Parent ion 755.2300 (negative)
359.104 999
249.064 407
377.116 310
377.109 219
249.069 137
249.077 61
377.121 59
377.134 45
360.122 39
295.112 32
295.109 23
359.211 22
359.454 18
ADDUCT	[2M-H]-
NEUTRAL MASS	378.1203
FORMULA	C16H18F4N2O4
SMILES	Cc1c(F)cc(C(=O)NCC(F)(F)F)cc1NC(=O)CC(C)(C)C(=O)O
INSTRUMENT	Bruker timsTOF Pro 2
COLLISION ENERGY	40 eV
CCS	246.0
